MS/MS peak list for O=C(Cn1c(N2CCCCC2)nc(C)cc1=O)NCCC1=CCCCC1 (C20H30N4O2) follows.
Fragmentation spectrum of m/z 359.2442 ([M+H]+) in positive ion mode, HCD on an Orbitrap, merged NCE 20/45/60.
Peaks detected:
67.0540   3 <C5H7+>; 84.0442   7 <C4H6NO+>; 111.0914   3; 124.1118   3 <C8H14N+>; 138.0659   2 <C6H8N3O+>; 176.1181   15 <C10H14N3+>; 192.1130   2 <C10H14N3O+>; 194.1286   98 <C10H16N3O+>; 206.1288   4 <C11H16N3O+>; 234.1239   10 <C12H16N3O2+>; 359.2441   100 <C20H31N4O2+>
